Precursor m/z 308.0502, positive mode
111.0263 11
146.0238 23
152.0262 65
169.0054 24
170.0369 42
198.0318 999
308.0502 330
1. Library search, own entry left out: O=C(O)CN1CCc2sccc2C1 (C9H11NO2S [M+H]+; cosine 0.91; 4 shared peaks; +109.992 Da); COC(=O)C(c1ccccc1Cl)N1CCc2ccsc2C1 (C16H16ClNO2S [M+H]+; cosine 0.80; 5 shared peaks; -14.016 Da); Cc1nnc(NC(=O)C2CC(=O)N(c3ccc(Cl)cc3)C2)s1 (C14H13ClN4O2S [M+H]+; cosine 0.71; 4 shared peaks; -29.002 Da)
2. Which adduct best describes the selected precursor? [M+H]+
3. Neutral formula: C15H14ClNO2S
4. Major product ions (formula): 198.0318 C9H9ClNO2+, 170.0369 C8H9ClNO+, 152.0262 C8H7ClN+
5. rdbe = 9
6. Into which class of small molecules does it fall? Carboxylic acids and derivatives
7. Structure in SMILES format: O=C(O)C(c1ccccc1Cl)N1CCc2sccc2C1
8. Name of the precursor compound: clopidogrel carboxylic acid
9. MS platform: Orbitrap ID-X
10. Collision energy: NCE 20
